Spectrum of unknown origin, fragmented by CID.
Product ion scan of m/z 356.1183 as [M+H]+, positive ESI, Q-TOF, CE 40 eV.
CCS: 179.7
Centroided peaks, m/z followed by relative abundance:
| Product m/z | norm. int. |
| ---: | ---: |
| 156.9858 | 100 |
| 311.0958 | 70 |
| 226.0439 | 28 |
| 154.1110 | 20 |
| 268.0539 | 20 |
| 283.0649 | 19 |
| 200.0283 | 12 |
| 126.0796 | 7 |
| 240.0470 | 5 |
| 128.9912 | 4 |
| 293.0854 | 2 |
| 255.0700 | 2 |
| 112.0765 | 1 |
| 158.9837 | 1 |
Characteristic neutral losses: CH3NO (formamide (or NH3 + CO)) to 311.0958
What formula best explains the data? C16H19ClFN3O3
Which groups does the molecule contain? amide; tertiary amine; benzene ring; piperazine; aryl fluoride; aryl chloride
Top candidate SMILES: NC(=O)C1(N2CCN(C(=O)c3cccc(F)c3Cl)CC2)CCOC1
Name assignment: 3-[4-(2-chloro-3-fluorobenzoyl)piperazin-1-yl]oxolane-3-carboxamide
